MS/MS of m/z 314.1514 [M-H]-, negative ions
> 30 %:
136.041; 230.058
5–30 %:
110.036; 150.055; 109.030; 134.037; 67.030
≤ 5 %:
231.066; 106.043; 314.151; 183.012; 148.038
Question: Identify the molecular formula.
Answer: C17H21N3O3
Question: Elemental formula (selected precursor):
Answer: C17H20N3O3-
Question: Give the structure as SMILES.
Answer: COc1ccc(CNC(=O)c2cn[nH]c2)cc1OC1CCCC1
Question: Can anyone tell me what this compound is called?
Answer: N-{[3-(cyclopentyloxy)-4-methoxyphenyl]methyl}-1H-pyrazole-4-carboxamide
Question: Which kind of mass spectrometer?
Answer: Bruker timsTOF Pro 2
Question: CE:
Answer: 40 eV
Question: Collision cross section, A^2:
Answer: 179.3
